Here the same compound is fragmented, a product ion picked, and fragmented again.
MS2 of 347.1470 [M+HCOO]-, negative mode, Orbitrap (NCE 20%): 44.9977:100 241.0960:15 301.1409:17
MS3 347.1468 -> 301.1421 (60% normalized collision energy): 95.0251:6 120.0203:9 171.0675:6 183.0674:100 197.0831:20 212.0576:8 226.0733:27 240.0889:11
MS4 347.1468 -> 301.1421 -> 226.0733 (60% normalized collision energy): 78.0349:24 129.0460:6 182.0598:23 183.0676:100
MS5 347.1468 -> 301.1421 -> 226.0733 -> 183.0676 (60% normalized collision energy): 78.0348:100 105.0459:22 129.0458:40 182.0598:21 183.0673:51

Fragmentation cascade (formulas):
C15H19N6O4- -(CH2O2)-> C14H17N6O2- -(C3H9NO)-> C11H8N5O- -(CHNO)-> C10H7N4-
formula: C14H18N6O2
smiles: CCn1nccc1CN(CCO)c1ncnc2onc(C)c12
